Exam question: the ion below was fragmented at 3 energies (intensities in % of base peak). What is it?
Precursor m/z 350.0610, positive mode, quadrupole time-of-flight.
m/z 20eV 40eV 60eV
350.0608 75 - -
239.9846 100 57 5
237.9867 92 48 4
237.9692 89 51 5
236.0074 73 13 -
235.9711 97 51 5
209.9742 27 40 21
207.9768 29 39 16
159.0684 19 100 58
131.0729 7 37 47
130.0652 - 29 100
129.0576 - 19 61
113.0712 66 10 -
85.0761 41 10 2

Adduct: [M+H]+
Fragments: 159.0684 C8H7N4+, 113.0712 C5H9N2O+, 85.0761 C4H9N2+
Formula: C14H16BrN5O
Smiles: Cc1c(C(=O)N2CCNCC2)nnn1-c1cccc(Br)c1
